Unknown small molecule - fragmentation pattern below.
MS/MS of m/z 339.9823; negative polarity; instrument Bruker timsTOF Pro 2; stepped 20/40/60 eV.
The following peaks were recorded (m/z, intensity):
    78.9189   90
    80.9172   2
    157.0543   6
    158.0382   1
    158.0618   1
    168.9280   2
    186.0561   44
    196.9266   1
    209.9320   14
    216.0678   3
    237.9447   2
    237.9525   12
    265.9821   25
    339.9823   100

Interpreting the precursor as [M-H]- gives M = 339.9823 + 1.0073, i.e. 340.9896 Da.
Elemental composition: C13H12BrNO5, -0.9 ppm, RDBE 8.
Identify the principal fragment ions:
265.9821 C11H9BrNO2-, loss of C2H2O3
237.9525 C9H5BrNO2-, loss of C4H6O3
209.9320 C8H3BrO2-, loss of C5H8NO3
186.0561 C11H8NO2-, loss of C2H3BrO3
78.9189 Br-, loss of C13H11NO5; bromide
ID: O=C(O)C1CCCN1C(=O)c1cc(Br)c2c(c1)OCO2  FORMULA: C13H12BrNO5
